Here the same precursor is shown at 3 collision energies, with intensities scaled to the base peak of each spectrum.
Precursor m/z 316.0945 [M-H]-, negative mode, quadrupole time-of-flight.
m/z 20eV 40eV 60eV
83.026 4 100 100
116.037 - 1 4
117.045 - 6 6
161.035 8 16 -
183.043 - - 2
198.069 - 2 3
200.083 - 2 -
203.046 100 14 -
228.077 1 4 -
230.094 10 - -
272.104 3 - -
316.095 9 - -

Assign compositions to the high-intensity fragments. 230.094 C12H12N3O2-; 83.026 C3H3N2O-. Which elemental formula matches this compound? C15H15N3O5. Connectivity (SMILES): Cc1nc(-c2cccc(C(=O)N3CCOCC3C(=O)O)c2)no1.
